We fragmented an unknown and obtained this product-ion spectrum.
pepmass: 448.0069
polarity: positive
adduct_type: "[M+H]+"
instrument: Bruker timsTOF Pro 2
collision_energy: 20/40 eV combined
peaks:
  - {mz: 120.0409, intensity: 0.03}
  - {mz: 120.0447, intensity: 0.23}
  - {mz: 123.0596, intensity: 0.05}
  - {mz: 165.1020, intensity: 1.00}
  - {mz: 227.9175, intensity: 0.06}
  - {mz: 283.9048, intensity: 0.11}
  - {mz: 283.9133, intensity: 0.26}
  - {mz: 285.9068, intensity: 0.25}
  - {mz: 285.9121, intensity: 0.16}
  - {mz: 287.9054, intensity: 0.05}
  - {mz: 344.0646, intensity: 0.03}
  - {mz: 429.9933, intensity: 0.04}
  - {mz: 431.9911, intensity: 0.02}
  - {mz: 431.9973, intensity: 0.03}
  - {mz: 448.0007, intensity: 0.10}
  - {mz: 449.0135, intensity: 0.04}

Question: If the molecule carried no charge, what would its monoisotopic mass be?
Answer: 446.9985
Question: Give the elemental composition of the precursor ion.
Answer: C19H16BrClN3O3+
Question: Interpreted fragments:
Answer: 283.9133 C10H4BrClNO2+, 165.1020 C9H13N2O+, 120.0447 C7H6NO+
Question: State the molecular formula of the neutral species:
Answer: C19H15BrClN3O3
Question: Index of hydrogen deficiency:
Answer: 13
Question: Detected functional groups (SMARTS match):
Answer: amide; benzene ring; pyridine; aryl chloride; aryl bromide
Question: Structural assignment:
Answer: CCNC(=O)c1ccc(NC(=O)c2c[nH]c3c(Cl)cc(Br)cc3c2=O)cc1
